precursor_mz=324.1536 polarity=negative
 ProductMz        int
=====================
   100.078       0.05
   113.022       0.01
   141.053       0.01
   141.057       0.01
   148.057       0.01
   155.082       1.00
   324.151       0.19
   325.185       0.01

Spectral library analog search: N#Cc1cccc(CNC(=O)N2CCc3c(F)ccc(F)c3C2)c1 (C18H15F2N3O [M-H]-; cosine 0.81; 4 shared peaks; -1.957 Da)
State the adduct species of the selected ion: [M-H]-
So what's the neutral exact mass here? 325.1602
Formula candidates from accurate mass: C11H19N9O3 (-0.6 ppm), C13H22F3N3O3 (-1.4 ppm), C16H21F2N3O2 (+2.1 ppm), C22H19N3 (+9.2 ppm); 29 CHNOPSFCl formulas within 10 ppm
What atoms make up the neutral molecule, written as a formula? C16H21F2N3O2
Formula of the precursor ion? C16H20F2N3O2-
In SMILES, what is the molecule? CCCNC(=O)CCNC(=O)N1CCc2c(F)ccc(F)c2C1
Instrument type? Bruker timsTOF Pro 2
Energy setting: 20 eV
CCS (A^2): 176.0
